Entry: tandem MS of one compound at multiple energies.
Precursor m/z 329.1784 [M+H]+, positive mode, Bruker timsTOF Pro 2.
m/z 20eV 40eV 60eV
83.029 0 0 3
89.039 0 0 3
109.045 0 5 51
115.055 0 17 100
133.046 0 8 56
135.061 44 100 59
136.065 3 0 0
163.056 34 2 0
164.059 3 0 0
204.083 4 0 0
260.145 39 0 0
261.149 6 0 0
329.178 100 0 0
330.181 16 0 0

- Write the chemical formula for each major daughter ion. 260.145 C16H19FNO+, 163.056 C10H8FO+, 135.061 C9H8F+, 133.046 C9H6F+, 109.045 C7H6F+
- MolecularFormula: C18H21FN4O
- Canonical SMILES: O=C(N1CCCC(Cn2cncn2)C1)C1(c2cccc(F)c2)CC1
